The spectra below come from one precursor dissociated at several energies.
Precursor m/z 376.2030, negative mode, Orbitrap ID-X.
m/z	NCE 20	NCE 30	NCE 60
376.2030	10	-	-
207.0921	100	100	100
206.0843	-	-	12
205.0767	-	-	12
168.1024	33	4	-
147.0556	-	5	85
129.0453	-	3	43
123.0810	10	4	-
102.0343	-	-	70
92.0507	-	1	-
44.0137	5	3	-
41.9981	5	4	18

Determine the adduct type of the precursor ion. [M-H]-. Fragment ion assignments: 207.0921 C14H11N2-, 206.0843 C14H10N2-, 205.0767 C14H9N2-, 168.1024 C9H14NO2-, 129.0453 C8H5N2-, 123.0810 C8H11O-, 102.0343 C7H4N-, 41.9981 CNO-. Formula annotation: C23H27N3O2. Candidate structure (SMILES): O=C(NC1CCCCCC1CO)C(c1ccccc1)n1cnc2ccccc21.
